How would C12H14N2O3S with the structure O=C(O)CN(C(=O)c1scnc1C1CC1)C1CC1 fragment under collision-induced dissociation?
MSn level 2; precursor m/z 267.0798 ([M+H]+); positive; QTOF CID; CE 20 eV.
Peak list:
strong (>30%): 152.017 [C7H6NOS+] 267.080 [C12H15N2O3S+]
medium (5-30%): 97.012 124.022 [C6H6NS+]
